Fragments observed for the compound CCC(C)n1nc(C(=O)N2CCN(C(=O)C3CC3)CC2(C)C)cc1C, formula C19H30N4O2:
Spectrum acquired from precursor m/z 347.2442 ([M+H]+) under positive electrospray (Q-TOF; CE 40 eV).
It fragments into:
m/z 208.146 intensité 100
m/z 152.083 intensité 45
m/z 166.124 intensité 40
m/z 109.041 intensité 27
m/z 165.104 intensité 15
m/z 261.208 intensité 15
m/z 108.057 intensité 9
m/z 98.097 intensité 7
m/z 205.146 intensité 6
m/z 164.119 intensité 3
m/z 262.204 intensité 3
m/z 279.219 intensité 2
